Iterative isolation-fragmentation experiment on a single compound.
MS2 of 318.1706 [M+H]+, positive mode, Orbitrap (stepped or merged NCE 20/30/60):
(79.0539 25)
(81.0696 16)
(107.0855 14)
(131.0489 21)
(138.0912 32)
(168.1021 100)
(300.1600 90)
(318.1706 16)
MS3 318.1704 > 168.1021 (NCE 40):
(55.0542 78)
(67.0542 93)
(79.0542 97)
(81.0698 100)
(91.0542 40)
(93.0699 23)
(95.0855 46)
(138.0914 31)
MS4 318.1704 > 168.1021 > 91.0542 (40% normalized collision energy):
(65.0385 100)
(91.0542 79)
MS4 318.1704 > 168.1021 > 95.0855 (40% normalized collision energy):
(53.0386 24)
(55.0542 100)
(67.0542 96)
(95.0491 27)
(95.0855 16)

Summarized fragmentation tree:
C18H24NO4+ -(C9H10O2)-> C9H14NO2+ -(C2H7NO2)-> C7H7+
C18H24NO4+ -(C9H10O2)-> C9H14NO2+ -(C2H3NO2)-> C7H11+
Question: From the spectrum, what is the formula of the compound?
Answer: C18H23NO4
Question: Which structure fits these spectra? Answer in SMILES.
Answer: O=C(O)C(CC(=O)N1CCC2(CCOCC2)C1)c1ccccc1
